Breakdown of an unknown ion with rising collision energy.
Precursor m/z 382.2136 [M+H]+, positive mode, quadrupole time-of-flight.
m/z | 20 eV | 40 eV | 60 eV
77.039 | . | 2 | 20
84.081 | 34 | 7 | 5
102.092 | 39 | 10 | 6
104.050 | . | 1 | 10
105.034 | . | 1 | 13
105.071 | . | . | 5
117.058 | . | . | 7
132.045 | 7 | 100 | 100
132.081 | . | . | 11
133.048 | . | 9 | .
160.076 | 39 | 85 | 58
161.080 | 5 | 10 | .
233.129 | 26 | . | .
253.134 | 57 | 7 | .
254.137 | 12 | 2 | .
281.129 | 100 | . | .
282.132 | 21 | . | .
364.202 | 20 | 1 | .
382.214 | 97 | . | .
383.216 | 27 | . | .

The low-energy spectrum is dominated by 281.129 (C17H17N2O2+), the high-energy spectrum by 132.045 (C8H6NO+).
Product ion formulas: 364.202 C22H26N3O2+; 281.129 C17H17N2O2+; 253.134 C16H17N2O+; 233.129 C13H17N2O2+; 160.076 C10H10NO+; 132.081 C9H10N+; 132.045 C8H6NO+; 105.034 C7H5O+
Best-fit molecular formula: C22H27N3O3
Which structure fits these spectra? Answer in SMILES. Cc1cccc(NC(=O)CNc2ccccc2C(=O)N2CCCC2CO)c1C
